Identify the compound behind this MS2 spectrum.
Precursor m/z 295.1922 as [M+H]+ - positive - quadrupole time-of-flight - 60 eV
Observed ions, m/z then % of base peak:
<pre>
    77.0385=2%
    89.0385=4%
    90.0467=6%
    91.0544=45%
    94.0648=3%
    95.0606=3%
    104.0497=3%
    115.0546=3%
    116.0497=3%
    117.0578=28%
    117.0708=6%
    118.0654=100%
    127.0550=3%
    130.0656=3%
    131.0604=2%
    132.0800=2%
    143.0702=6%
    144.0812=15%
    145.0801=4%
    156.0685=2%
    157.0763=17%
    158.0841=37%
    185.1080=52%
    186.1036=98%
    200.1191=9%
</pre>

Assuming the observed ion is [M+H]+, M is 295.1922 - 1.0073 = 294.1849 Da.
10 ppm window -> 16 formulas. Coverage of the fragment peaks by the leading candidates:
C18H22N4 +1.6 ppm, 97%
C8H20F2N10 +3.0 ppm, 62%
C15H26N4S -9.8 ppm, 59%
Consensus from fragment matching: C18H22N4 (+1.6 ppm error, RDBE 10).
Observed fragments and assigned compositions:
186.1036 C11H12N3+, loss of C7H11N
185.1080 C12H13N2+, loss of C6H10N2
158.0841 C10H10N2+, loss of C8H13N2
157.0763 C10H9N2+, loss of C8H14N2
118.0654 C8H8N+, loss of C10H15N3
117.0578 C8H7N+, loss of C10H16N3
91.0544 C7H7+, loss of C11H16N4; benzyl/tropylium
Annotated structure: {1-[4-(2-methyl-1H-imidazol-1-yl)phenyl]ethyl}[(1-methyl-1H-pyrrol-2-yl)methyl]amine (C18H22N4), Cc1nccn1-c1ccc(C(C)NCc2cccn2C)cc1
